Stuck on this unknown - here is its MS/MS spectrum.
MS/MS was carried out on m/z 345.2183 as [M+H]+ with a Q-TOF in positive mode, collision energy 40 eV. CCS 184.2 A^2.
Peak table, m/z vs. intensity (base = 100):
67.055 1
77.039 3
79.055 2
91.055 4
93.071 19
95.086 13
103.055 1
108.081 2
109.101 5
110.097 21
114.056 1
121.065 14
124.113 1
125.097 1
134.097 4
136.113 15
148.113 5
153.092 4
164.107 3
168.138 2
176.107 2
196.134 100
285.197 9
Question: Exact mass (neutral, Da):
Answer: 344.2100
Question: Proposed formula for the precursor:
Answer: C20H29N2O3+
Question: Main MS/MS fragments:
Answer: 285.197 C18H25N2O+; 196.134 C11H18NO2+; 136.113 C9H14N+; 121.065 C8H9O+; 110.097 C7H12N+; 109.101 C8H13+; 95.086 C7H11+; 93.071 C7H9+
Question: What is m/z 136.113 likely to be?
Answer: C9H14N+
Question: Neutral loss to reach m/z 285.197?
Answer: C2H4O2
Question: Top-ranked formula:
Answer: C20H28N2O3
Question: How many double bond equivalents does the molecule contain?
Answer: 8
Question: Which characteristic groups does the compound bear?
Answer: ester; amide; methoxy; tertiary amine; benzene ring
Question: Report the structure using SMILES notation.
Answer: COC(=O)C1N(C(C)C(=O)Nc2c(C)cccc2C)CC12CCCC2
